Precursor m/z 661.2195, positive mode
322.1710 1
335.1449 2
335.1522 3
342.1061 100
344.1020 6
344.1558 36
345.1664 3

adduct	[2M+Na]+
formula	C16H18FN3OS
instrument	Bruker timsTOF Pro 2
collision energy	20 eV
ccs	248.9
